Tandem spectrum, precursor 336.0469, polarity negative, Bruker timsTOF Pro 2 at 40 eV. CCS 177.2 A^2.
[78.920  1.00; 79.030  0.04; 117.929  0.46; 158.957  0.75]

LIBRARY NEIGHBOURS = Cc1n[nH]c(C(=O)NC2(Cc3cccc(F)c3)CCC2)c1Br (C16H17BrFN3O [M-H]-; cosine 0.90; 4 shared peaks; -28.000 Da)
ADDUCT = [M-H]-
FORMULA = C13H16BrN5O
FRAGMENTS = 158.957 C4H4BrN2-; 79.030 C4H3N2-; 78.920 Br-
DIAGNOSTIC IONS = 78.920 = bromide
SMILES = Cc1cn2c(n1)CCC(NC(=O)c1[nH]nc(C)c1Br)C2
